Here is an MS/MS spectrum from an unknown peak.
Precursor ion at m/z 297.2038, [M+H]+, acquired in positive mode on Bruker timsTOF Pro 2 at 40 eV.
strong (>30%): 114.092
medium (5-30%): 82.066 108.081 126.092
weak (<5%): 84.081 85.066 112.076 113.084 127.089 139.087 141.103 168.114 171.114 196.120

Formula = C13H24N6O2
Smiles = COCC1(C(N)=O)CCCN1Cc1nnnn1C(C)(C)C
